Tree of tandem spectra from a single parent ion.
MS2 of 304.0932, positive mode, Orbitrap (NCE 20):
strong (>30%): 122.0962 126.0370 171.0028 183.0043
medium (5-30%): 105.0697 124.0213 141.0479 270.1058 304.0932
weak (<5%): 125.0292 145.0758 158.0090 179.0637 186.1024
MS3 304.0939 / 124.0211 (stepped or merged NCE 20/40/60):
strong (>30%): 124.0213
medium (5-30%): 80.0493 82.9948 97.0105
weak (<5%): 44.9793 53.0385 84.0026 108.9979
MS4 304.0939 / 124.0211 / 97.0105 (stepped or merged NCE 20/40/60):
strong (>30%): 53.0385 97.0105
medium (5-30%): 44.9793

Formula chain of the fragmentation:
C15H18N3S2+, minus C9H12N2S gives C6H6NS+, minus CHN gives C5H5S+
Q: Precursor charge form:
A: [M+H]+
Q: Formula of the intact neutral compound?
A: C15H17N3S2
Q: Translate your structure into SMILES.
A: CC(=NNC(=S)NCCc1ccccc1)c1cccs1
